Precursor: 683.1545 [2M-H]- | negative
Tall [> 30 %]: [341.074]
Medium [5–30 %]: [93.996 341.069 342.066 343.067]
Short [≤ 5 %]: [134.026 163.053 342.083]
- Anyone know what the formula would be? C15H19ClN2O3S
- SMILES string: CS(=O)(=O)NC1CCN(C(=O)C2CC2c2ccc(Cl)cc2)C1
- Which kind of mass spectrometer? Bruker timsTOF Pro 2
- Energy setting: 60 eV
- CCS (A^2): 248.6
